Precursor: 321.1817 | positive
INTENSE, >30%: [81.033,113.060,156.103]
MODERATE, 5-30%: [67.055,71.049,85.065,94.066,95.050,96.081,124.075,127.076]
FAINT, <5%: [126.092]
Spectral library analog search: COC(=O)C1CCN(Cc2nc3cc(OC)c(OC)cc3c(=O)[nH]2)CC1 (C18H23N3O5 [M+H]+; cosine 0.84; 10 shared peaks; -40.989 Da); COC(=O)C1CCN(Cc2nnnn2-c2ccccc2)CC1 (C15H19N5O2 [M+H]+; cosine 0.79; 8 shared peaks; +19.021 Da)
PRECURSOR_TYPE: [M+H]+
So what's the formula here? C17H24N2O4
Fragmentation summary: 156.103 C8H14NO2+, 127.076 C7H11O2+, 113.060 C6H9O2+, 96.081 C6H10N+, 95.050 C6H7O+, 85.065 C5H9O+, 81.033 C5H5O+, 67.055 C5H7+
Deduced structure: COC(=O)C1CCN(CC(=O)Nc2cc(C)ccc2OC)CC1
MS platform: Bruker timsTOF Pro 2
Energy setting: 60 eV
Collision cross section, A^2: 182.5
